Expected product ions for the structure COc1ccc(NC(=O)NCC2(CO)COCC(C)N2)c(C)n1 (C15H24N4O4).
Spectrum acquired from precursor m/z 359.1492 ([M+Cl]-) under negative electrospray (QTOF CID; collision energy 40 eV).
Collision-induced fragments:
98.061:100[C5H8NO-] 122.048:15 128.072:9[C6H10NO2-] 137.072:9[C7H9N2O-] 185.093:43[C8H13N2O3-]
